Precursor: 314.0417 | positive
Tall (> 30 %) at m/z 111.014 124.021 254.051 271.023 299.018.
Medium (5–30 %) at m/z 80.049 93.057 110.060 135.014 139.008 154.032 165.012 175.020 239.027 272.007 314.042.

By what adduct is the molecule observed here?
[M+H]+
What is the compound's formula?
C15H11N3OS2
Top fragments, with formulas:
299.018 C14H9N3OS2+, 135.014 C7H5NS+, 124.021 C6H6NS+
Any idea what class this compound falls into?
Benzothiazoles
Give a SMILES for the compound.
COc1ccc2nc(Nc3nc4ccccc4s3)sc2c1
MS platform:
Orbitrap ID-X
Energy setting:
NCE 60
